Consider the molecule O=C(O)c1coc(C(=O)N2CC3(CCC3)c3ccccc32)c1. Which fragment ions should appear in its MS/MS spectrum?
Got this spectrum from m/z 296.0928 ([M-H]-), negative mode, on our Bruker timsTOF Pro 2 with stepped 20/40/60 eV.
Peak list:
MZ;intensity %
252.103;100
130.066;52
158.098;26
128.051;13
224.071;5
65.003;3
